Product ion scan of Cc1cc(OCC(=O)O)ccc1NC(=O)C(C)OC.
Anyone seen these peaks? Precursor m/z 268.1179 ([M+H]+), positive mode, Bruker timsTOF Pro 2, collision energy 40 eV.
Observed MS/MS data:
30-100% at m/z 117.0578, 132.0813, 134.0968, 148.0764, 149.0840.
5-30% at m/z 119.0735, 160.0762, 208.0975.
Ion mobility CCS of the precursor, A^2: 163.3
